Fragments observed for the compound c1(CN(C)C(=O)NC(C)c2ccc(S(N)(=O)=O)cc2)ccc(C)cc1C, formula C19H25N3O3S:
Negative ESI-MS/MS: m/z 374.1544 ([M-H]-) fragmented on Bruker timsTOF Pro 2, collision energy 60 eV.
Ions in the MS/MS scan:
63.963=3[O2S-]  77.966=3[NO2S-]  78.973=2[HNO2S-]  79.982=9[H2NO2S-]  92.051=3  118.066=100[C8H8N-]  119.051=3  119.061=2  133.078=8  156.013=13[C6H6NO2S-]  182.028=61[C8H8NO2S-]  183.023=3[C7H7N2O2S-]  197.038=2[C8H9N2O2S-]  199.055=3
Collision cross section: 187.2
